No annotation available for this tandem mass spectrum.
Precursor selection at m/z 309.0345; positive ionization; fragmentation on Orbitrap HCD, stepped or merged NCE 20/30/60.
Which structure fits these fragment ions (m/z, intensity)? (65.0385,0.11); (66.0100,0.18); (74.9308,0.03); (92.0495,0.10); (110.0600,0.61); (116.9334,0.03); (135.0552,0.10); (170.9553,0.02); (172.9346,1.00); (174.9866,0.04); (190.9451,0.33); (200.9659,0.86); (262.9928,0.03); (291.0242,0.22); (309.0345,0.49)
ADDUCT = [M+H]+
FORMULA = C12H13BrN4O
SMILES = N(Cc1ccccn1)C(=O)c1c(Br)cnn1CC
